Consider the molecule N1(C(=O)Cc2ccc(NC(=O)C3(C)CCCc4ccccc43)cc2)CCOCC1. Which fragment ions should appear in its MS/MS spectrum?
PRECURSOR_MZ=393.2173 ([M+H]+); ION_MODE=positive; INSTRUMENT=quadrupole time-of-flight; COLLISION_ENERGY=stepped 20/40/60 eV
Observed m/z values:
145.102:1.00
393.218:0.96
88.077:0.25
106.066:0.18
117.070:0.16
278.154:0.12
306.149:0.08
91.055:0.08
